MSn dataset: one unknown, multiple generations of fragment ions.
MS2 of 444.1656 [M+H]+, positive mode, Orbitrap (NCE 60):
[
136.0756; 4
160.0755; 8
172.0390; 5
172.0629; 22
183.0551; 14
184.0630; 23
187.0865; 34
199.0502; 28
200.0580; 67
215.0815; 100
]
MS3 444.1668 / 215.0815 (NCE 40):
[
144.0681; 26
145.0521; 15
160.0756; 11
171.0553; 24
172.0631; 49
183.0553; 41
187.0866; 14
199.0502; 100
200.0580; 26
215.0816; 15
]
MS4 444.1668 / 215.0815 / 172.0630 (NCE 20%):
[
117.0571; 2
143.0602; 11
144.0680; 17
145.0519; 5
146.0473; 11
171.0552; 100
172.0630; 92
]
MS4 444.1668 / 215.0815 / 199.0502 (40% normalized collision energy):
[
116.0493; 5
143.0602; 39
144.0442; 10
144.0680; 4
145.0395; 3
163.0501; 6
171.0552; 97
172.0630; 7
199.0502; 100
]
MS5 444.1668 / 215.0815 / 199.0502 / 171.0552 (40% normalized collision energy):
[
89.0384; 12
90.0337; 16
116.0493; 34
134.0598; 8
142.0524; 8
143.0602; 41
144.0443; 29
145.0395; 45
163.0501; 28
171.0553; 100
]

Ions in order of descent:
C24H22N5O4+, minus C12H11N3O2 gives C12H11N2O2+, minus C2H3O gives C10H8N2O+
C24H22N5O4+, minus C12H11N3O2 gives C12H11N2O2+, minus CH4 gives C11H7N2O2+, minus CO gives C10H7N2O+
1. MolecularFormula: C24H21N5O4
2. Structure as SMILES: COc1ccccc1-c1ccc(=O)n(CC(=O)Nc2ccccc2-c2ccc(=O)n(C)n2)n1
